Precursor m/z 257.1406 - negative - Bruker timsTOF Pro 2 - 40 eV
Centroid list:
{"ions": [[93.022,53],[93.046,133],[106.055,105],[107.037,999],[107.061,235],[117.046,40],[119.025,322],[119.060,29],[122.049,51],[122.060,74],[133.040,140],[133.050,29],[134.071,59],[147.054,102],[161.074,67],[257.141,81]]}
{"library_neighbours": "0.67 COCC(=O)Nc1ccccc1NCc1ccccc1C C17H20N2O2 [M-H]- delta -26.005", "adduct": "[M-H]-", "formula": "C14H18N4O", "fragments": "133.040 C7H5N2O-, 119.025 C6H3N2O-, 107.061 C6H7N2-, 106.055 C6H6N2-, 93.046 C5H5N2-", "smiles": "COc1cncc(CN2CCCC2c2ncc[nH]2)c1"}
